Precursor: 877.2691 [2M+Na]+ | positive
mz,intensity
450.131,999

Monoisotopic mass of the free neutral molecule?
427.1413
So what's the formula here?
C18H25N3O7S
Identify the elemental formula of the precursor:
C36H50N6NaO14S2+
Assigned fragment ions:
450.131 C18H25N3NaO7S+
Which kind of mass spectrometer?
Bruker timsTOF Pro 2
CE:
20/40/60 eV combined
CCS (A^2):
284.6
